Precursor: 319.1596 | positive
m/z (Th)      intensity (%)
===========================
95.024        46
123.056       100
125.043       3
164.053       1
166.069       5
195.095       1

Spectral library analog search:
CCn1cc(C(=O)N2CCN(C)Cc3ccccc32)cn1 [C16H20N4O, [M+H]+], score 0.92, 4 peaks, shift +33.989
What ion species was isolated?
[M+H]+
Formula:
C16H22N4OS
Note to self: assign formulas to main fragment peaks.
166.069 C9H12NS+, 123.056 C6H7N2O+, 95.024 C4H3N2O+
Proposed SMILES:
CCn1cc(C(=O)N(C)CC2CCCc3sc(C)nc32)cn1
Instrument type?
Bruker timsTOF Pro 2
Energy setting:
40 eV
CCS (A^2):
176.8
